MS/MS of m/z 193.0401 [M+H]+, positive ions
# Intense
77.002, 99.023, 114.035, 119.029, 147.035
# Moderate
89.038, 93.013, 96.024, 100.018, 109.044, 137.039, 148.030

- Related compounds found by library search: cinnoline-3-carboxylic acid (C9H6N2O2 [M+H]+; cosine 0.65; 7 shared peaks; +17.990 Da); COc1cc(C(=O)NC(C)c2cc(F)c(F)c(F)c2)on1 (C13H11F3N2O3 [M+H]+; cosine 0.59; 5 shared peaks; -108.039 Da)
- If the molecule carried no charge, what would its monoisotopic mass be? 192.0335
- Which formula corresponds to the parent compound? C9H5FN2O2
- Key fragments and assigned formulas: 147.035 C8H4FN2+; 109.044 C7H6F+
- Which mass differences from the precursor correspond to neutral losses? CH2O2 (formic acid (or H2O + CO)) to 147.035
- Structure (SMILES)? O=C(O)c1cc2ccc(F)cc2nn1
- Which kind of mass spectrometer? Orbitrap ID-X
- Energy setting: NCE 60%
